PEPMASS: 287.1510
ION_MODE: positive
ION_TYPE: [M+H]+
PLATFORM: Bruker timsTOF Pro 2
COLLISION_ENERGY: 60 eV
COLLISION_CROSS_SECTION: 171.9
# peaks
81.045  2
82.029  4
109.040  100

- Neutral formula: C15H18N4O2
- Structure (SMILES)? Cn1cc(C(=O)N2CCN(c3cccc(O)c3)CC2)cn1
